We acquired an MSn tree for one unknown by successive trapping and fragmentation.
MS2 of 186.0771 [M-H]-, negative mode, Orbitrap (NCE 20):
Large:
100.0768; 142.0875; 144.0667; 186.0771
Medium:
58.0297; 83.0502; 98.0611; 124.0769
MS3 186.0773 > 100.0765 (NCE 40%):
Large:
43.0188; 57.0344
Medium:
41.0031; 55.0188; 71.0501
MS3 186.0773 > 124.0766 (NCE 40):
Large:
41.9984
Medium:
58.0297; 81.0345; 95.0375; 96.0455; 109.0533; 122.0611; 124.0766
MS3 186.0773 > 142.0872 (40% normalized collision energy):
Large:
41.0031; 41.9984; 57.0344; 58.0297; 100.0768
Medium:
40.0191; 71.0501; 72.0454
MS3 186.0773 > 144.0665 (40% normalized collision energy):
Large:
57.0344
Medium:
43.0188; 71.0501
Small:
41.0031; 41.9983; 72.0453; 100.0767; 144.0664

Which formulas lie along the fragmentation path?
C8H12NO4- -(C3H2O3)-> C5H10NO-
C8H12NO4- -(CH2O3)-> C7H10NO-
C8H12NO4- -(CO2)-> C7H12NO2-
C8H12NO4- -(C2H2O)-> C6H10NO3-
FORMULA	C8H13NO4
CLASS	Organic acids and derivatives > Keto acids and derivatives > Medium-chain keto acids and derivatives
SMILES	CC(=O)NC(C)C(=O)CCC(=O)O
NAME	Alaremycin 2
